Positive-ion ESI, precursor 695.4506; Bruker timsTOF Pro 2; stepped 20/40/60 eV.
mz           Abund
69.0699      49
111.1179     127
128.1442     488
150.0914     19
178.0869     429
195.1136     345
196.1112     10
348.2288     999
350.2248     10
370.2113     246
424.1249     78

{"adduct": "[2M+H]+", "neutral_mass": "347.2209", "formula": "C19H29N3O3", "precursor_ion": "C38H59N6O6+", "fragments": "348.2288 C19H30N3O3+; 178.0869 C10H12NO2+; 128.1442 C8H18N+", "groups": "amide, methoxy, urea, benzene ring", "smiles": "COCC(=O)Nc1cccc(CNC(=O)NCC2CCC(C)CC2)c1"}
